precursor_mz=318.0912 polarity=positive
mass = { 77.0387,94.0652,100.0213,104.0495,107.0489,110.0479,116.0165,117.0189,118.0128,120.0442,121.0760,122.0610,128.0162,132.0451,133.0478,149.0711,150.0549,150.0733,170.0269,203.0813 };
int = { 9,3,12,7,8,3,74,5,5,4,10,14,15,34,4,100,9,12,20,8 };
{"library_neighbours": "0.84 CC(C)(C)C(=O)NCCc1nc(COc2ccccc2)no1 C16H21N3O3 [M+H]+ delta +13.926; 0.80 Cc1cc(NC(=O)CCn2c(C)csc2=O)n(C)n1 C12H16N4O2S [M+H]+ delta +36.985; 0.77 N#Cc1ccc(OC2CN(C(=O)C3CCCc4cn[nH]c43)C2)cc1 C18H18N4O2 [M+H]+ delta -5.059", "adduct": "[M+H]+", "candidate_formulas": "C15H15N3O3S (+1.6 ppm), C12H16FN3O4S (-2.0 ppm), C18H11F4N (+3.7 ppm); 59 CHNOPSFCl formulas within 10 ppm", "formula": "C15H15N3O3S", "fragments": "149.0711 C8H9N2O+, 128.0162 C5H6NOS+, 116.0165 C4H6NOS+, 100.0213 C4H6NS+, 77.0387 C6H5+", "diagnostic_ions": "77.0387 = phenyl", "groups": "benzene ring, thiazole", "smiles": "Cc1csc(=O)n1CCc1nc(COc2ccccc2)no1", "instrument": "Bruker timsTOF Pro 2", "collision_energy": "40 eV", "ccs": "169.9"}
